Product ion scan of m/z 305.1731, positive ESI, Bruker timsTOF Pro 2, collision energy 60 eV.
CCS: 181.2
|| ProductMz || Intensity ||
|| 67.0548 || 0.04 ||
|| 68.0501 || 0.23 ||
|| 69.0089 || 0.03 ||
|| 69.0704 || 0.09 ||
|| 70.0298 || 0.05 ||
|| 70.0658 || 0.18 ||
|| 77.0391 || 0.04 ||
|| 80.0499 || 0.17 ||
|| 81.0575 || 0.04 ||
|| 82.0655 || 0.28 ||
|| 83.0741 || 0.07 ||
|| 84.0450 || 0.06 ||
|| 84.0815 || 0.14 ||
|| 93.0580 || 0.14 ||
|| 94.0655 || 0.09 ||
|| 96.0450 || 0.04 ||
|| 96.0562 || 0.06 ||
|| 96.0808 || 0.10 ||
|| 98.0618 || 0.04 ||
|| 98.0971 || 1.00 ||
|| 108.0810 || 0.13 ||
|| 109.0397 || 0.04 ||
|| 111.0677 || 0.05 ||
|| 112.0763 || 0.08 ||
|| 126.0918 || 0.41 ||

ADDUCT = [M+H]+
FORMULA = C14H20N6O2
SMILES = CC1CN(CCn2cncn2)CC(c2nc(C3CC3)no2)O1
